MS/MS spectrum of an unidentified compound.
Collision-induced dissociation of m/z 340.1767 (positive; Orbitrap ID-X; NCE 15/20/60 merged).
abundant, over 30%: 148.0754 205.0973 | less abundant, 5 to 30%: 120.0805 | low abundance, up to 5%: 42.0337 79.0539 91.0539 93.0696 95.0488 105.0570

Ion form [M+H]+; neutral M computed as 340.1767 - 1.0073 = 339.1694.
Note: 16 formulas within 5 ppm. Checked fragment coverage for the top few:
C18H21N5O2 -0.3 ppm, 100%
C17H25NO6 +3.6 ppm, 76%
C15H22FN5O3 -3.7 ppm, 100%
Result: C18H21N5O2 (-0.3 ppm, RDBE 11). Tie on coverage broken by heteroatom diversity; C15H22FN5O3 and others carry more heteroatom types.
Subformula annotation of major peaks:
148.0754 C9H10NO+, loss of C9H12N4O
120.0805 C8H10N+, loss of C10H12N4O2
79.0539 C6H7+, loss of C12H15N5O2
42.0337 C2H4N+, loss of C16H18N4O2
Rough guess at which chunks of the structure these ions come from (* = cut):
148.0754 *C(=O)c1ccc(N(C)C)cc1
120.0805 *c1ccc(N(C)C)cc1
79.0539 *c1ccc(*)cc1
Answer: 4-(dimethylamino)-N-((3-(1-ethyl-1H-pyrrol-2-yl)-1,2,4-oxadiazol-5-yl)methyl)benzamide; C18H21N5O2; CCn1cccc1-c1noc(CNC(=O)c2ccc(N(C)C)cc2)n1
